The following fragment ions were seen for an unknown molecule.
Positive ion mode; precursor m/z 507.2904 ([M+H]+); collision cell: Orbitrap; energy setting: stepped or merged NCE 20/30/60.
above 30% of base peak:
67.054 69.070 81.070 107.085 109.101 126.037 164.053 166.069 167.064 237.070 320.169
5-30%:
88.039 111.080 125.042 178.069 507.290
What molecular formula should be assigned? C27H42N2O5S. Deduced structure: CC(=Cc1csc(C)n1)C1CC2OC2(C)CCCC(C)C(O)C(C)C(=O)C(C)(C)C(O)CC(=O)N1. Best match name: Ixabepilone.
